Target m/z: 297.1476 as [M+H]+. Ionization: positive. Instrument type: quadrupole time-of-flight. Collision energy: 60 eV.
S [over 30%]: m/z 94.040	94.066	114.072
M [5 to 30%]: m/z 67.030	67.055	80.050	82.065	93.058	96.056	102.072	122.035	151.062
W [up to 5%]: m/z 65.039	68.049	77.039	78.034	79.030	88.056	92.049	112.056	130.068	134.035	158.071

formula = C12H17FN6O2
fragments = 114.072 C6H9FN+; 94.066 C6H8N+; 94.040 C4H4N3+
groups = amide; tertiary amine; pyrrolidine
smiles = O=C(NCC1CC(F)CN1CC(N)=O)c1nccnc1N
name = 3-amino-N-{[(2S,4S)-1-(carbamoylmethyl)-4-fluoropyrrolidin-2-yl]methyl}pyrazine-2-carboxamide
